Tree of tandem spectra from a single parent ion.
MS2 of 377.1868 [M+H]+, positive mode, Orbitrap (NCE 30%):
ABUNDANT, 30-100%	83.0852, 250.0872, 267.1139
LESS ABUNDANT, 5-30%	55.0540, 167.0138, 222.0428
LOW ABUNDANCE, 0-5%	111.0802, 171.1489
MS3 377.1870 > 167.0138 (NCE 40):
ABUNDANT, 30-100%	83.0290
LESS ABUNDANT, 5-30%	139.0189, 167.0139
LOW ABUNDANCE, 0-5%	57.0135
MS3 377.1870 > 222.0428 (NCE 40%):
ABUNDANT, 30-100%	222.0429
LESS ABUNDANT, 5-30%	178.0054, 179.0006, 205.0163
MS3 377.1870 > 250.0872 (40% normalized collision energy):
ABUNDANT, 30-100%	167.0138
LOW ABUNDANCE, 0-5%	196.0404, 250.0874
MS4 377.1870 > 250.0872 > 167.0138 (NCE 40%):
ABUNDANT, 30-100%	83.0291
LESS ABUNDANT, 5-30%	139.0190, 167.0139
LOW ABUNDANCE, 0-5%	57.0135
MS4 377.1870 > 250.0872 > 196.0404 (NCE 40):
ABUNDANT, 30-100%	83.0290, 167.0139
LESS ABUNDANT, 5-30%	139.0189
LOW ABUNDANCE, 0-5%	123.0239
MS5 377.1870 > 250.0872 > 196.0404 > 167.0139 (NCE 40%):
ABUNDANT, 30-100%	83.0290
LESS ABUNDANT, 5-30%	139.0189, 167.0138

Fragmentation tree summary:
C20H26FN2O4+ -(C12H22N2O)-> C8H4FO3+
C20H26FN2O4+ -(C7H13NO)-> C13H13FNO3+ -(C5H9N)-> C8H4FO3+
C20H26FN2O4+ -(C7H13NO)-> C13H13FNO3+ -(C4H6)-> C9H7FNO3+ -(CH3N)-> C8H4FO3+
1. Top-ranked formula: C20H25FN2O4
2. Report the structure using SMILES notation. O=C(O)c1ccc(C(=O)N2CCC(NC(=O)C3CCCCC3)CC2)c(F)c1
